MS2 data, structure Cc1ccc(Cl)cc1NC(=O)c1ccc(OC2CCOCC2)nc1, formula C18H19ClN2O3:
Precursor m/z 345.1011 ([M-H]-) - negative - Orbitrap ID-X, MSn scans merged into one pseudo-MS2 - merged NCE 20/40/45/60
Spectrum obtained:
• 41.003|5
• 41.998|34
• 94.030|58
• 153.046|3
• 166.006|3
• 168.045|3
• 181.041|5
• 195.056|2
• 196.040|5
• 209.035|25
• 218.038|100
• 222.043|5
• 223.051|8
• 225.067|6
• 243.033|5
• 244.017|4
• 245.012|94
• 259.028|95
• 261.044|53
• 345.101|22
